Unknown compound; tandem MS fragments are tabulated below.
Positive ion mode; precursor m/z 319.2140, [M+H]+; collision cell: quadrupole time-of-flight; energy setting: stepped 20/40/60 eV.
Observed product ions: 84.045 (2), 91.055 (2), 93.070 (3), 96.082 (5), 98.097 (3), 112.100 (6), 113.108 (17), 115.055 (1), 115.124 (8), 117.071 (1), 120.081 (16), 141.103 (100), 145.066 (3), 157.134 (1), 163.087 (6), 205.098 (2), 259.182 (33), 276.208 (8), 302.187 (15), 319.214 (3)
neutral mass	318.2056
precursor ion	C17H27N4O2+
formula	C17H26N4O2
groups	amide, secondary amine, urea, benzene ring, piperazine
smiles	Cc1cccc(C(CC(=O)N2CC(C)NC(C)C2)NC(N)=O)c1
name	[3-(3,5-dimethylpiperazin-1-yl)-1-(3-methylphenyl)-3-oxopropyl]urea
